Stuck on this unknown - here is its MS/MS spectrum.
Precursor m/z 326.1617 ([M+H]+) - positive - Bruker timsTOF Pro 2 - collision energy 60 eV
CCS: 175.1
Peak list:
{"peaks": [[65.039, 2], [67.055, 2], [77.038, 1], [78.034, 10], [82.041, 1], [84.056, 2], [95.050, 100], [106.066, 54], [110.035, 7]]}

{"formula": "C17H19N5O2", "name": "3-{1-[(5-methylfuran-2-yl)methyl]-1H-pyrazol-5-yl}-1-[1-(pyridin-2-yl)ethyl]urea", "smiles": "Cc1ccc(Cn2nccc2NC(=O)NC(C)c2ccccn2)o1"}
